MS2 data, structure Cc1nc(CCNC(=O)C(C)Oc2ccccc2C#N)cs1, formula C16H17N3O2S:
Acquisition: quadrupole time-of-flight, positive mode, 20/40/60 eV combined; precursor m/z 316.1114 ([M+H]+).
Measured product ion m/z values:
316.112 (100) [C16H18N3O2S+]
126.038 (67) [C6H8NS+]
85.011 (33)
125.030 (28) [C6H7NS+]
146.061 (25) [C9H8NO+]
113.030 (19) [C5H7NS+]
198.083 (13) [C9H14N2OS+]
84.003 (10)
120.045 (9) [C7H6NO+]
91.055 (9) [C7H7+]
121.029 (5)
102.035 (5) [C7H4N+]
164.072 (4) [C9H10NO2+]
119.050 (4) [C8H7O+]
141.049 (4) [C6H9N2S+]
159.042 (4)
128.034 (4)
124.022 (3) [C6H6NS+]
169.044 (3) [C7H9N2OS+]
143.065 (3) [C6H11N2S+]
